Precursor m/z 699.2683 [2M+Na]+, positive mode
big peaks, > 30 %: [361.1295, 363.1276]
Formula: C17H23ClN2O3
Precursor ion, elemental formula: C34H46Cl2N4NaO6+
Instrument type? Bruker timsTOF Pro 2
Energy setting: 20 eV
CCS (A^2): 255.1
